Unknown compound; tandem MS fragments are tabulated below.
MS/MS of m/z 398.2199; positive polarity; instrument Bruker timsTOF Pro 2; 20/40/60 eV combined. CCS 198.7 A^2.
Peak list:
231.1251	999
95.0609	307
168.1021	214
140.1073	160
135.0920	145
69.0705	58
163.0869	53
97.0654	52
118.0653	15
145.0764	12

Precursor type [M+H]+; M(neutral) = 398.2199 - 1.0073 = 397.2126 Da.
We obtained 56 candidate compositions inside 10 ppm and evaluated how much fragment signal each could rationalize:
C18H28FN5O4 +0.2 ppm, 100%
C19H32N3O4P -1.1 ppm, 100%
C21H27N5O3 +3.1 ppm, 100%
Tied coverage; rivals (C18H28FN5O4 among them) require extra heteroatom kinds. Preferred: C21H27N5O3, +3.1 ppm, RDBE 11.
How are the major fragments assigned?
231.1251 C12H15N4O+, loss of C9H13NO2
168.1021 C9H14NO2+, loss of C12H14N4O
140.1073 C8H14NO+, loss of C13H14N4O2
135.0920 C8H11N2+, loss of C13H17N3O3
95.0609 C5H7N2+, loss of C16H21N3O3
Fragments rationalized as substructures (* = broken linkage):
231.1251 *Nc1cccc(NC(=O)C(C)n2cccn2)c1
168.1021 *C(=O)C(C)NC(=O)C1CCCC1
140.1073 *C(C)NC(=O)C1CCCC1
95.0609 *C(C)n1cccn1
Compound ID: 2-(cyclopentylformamido)-N-{3-[2-(1H-pyrazol-1-yl)propanamido]phenyl}propanamide; molecular formula C21H27N5O3; SMILES CC(NC(=O)C1CCCC1)C(=O)Nc1cccc(NC(=O)C(C)n2cccn2)c1
Stereoisomers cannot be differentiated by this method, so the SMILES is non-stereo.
